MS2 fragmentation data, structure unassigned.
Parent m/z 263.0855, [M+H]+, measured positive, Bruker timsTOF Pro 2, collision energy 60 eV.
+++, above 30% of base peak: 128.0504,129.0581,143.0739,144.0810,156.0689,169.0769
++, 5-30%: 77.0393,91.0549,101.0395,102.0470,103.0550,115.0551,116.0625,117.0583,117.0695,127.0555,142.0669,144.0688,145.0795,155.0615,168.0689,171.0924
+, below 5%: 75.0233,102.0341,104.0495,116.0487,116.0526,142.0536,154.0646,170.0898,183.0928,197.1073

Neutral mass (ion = [M+H]+): 263.0855 - 1.0073 = 262.0782 Da.
Of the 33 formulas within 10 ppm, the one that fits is C13H14N2O2S (+2.4 ppm, RDBE 8).
So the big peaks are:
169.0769 C11H9N2+, loss of C2H6O2S
156.0689 C10H8N2+, loss of C3H7O2S
129.0581 C9H7N+, loss of C4H8NO2S
128.0504 C9H6N+, loss of C4H9NO2S
77.0393 C6H5+, loss of C7H10N2O2S; phenyl
Fragment-to-structure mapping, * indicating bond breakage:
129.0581 *c1ccnc2ccccc12
128.0504 *c1ccnc2ccccc12
The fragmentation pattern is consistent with O=S1(=O)CCN(c2ccnc3ccccc23)CC1, formula C13H14N2O2S.
